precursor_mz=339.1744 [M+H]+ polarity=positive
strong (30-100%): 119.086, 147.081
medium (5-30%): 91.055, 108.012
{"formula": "C17H26N2O3S", "fragments": "147.081 C10H11O+, 119.086 C9H11+, 108.012 C2H6NO2S+", "smiles": "Cc1cc(C)c(C(=O)N2CCC(CNS(C)(=O)=O)CC2)c(C)c1", "name": "N-{[1-(2,4,6-trimethylbenzoyl)piperidin-4-yl]methyl}methanesulfonamide", "instrument": "Bruker timsTOF Pro 2", "collision_energy": "40 eV", "ccs": "181.9"}
